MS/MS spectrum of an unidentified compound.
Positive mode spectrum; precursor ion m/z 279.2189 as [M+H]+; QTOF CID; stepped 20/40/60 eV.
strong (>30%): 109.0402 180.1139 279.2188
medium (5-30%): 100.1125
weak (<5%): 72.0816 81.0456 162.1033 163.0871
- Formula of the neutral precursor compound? C15H26N4O
- Translate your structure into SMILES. Cc1c[nH]nc1C(=O)NCC(C)(C)N1CCCC(C)C1
